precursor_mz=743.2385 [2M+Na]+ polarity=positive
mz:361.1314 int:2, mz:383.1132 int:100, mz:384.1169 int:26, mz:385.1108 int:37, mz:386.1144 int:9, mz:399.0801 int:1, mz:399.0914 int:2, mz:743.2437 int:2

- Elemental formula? C19H21ClN2O3
- Instrument: Bruker timsTOF Pro 2
- Energy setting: stepped 20/40/60 eV
- CCS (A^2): 274.0
